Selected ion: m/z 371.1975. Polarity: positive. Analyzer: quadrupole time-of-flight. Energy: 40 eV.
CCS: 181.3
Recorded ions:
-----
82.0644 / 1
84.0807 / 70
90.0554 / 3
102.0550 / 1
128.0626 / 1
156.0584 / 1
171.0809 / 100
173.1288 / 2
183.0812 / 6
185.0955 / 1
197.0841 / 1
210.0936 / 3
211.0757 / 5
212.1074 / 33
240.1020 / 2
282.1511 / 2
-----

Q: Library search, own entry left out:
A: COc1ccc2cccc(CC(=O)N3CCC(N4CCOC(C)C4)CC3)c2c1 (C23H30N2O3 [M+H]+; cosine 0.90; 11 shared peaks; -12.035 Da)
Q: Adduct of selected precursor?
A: [M+H]+
Q: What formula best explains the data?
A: C21H26N2O4
Q: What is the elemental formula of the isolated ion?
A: C21H27N2O4+
Q: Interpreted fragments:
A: 212.1074 C14H14NO+; 211.0757 C14H11O2+; 183.0812 C13H11O+; 171.0809 C12H11O+; 84.0807 C5H10N+
Q: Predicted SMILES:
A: COc1ccc2cccc(CC(=O)N3CCC(N(C)CC(=O)O)CC3)c2c1
Q: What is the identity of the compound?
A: 2-({1-[2-(7-methoxynaphthalen-1-yl)acetyl]piperidin-4-yl}(methyl)amino)acetic acid
